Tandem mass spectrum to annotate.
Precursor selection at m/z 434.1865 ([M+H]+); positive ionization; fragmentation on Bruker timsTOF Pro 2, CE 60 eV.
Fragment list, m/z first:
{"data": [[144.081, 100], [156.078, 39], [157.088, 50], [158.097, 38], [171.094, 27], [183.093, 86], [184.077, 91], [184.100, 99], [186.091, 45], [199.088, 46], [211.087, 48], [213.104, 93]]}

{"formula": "C20H27N5O4S", "smiles": "Cc1c(C(=O)N2CC(C)OC(C)C2)nnn1-c1cccc2c1CCN(S(C)(=O)=O)C2"}
